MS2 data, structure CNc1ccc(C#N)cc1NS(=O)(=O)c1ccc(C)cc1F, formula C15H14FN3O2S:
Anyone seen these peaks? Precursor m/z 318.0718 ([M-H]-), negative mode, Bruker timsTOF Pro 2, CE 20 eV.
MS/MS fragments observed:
above 30% of base peak: [173.008 [C7H6FO2S-] 318.072 [C15H13FN3O2S-]]
5-30%: [109.046 [C7H6F-] 298.066 [C15H12N3O2S-]]
below 5%: [219.081 283.043 [C14H9N3O2S-]]
CCS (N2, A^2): 171.4
